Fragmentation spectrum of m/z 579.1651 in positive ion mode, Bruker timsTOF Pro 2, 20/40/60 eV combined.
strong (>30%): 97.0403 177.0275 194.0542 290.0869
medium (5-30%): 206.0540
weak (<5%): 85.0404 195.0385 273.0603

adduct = [2M+H]+
formula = C10H10F3N5O2
smiles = C(F)(F)(F)Cn1ccc(C(=O)NCc2c[nH]c(=O)[nH]2)n1
